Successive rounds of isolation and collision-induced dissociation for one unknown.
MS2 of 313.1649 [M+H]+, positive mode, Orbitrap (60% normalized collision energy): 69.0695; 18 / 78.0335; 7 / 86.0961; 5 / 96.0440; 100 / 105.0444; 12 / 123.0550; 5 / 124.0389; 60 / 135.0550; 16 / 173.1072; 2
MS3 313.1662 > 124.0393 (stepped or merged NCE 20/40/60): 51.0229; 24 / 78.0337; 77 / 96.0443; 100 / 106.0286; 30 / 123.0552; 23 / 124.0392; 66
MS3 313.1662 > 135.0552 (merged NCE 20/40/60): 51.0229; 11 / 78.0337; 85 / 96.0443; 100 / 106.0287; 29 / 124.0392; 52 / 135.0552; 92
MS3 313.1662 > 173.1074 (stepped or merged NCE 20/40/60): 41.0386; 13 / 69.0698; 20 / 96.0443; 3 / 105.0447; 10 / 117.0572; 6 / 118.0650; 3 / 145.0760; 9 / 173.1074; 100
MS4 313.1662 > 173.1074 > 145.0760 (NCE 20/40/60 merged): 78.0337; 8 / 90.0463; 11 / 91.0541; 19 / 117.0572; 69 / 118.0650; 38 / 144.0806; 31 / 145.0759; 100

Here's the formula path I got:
C17H21N4O2+ -(C10H14N2O)-> C7H7N2O+
C17H21N4O2+ -(C6H8N2O2)-> C11H13N2+ -(C2H4)-> C9H9N2+
formula: C17H20N4O2
smiles: O=C(NCCCCCNC(=O)c1ccccn1)c1ccccn1
